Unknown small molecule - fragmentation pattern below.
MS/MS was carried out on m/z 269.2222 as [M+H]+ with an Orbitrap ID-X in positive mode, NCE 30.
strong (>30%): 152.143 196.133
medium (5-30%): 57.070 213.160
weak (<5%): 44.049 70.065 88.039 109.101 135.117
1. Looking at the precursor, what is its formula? C15H29N2O2+
2. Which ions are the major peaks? 213.160 C11H21N2O2+, 196.133 C11H18NO2+, 152.143 C10H18N+, 57.070 C4H9+, 44.049 C2H6N+
3. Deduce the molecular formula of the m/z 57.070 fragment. C4H9+
4. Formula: C15H28N2O2
5. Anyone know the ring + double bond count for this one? 3
6. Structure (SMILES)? CC(C)(C)OC(=O)N1CCC2(CCC(N)CC2)CC1
